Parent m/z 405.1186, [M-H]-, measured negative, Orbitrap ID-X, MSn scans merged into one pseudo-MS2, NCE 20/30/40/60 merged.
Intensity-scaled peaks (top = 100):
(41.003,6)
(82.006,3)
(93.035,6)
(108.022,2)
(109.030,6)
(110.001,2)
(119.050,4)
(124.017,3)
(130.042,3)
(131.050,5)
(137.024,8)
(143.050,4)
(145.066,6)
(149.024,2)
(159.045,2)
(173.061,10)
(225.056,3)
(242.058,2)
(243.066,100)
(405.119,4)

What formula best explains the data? C20H22O9
Product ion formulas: 243.066 C14H11O4-, 137.024 C7H5O3-, 130.042 C9H6O-, 119.050 C8H7O-, 109.030 C6H5O2-, 93.035 C6H5O-, 41.003 C2HO-
What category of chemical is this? Stilbenes / Stilbene glycosides
Deduced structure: C(=Cc1ccc(O)cc1)c1cc(O)cc(O)c1OC1OC(CO)C(O)C(O)C1O
Any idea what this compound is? tetrahydroxyl diphenylethylene-2-o-glucoside
